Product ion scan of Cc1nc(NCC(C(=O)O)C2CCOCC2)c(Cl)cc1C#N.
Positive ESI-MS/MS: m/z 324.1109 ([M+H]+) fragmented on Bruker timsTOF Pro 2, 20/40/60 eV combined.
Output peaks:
# ProductMz | INTENSITY | Ion
324.1113 | 16 | C15H19ClN3O3+
306.1010 | 9 | C15H17ClN3O2+
180.0330 | 100 | C8H7ClN3+
151.0065 | 10 | C7H4ClN2+
123.9954 | 10 | C6H3ClN+
95.0495 | 13 | C6H7O+
